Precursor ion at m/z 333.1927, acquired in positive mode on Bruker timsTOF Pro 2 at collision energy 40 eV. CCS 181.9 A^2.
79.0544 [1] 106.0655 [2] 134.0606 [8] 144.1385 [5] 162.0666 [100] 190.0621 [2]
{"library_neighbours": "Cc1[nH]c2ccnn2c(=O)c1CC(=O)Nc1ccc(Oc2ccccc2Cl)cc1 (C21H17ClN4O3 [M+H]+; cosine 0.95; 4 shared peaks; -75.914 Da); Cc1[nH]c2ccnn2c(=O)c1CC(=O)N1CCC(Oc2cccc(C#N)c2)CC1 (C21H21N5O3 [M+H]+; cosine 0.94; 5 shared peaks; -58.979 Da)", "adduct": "[M+H]+", "formula": "C17H24N4O3", "fragments": "162.0666 C8H8N3O+; 144.1385 C8H18NO+; 134.0606 C8H8NO+", "smiles": "Cc1[nH]c2ccnn2c(=O)c1CC(=O)N1CCOCC1CC(C)C"}
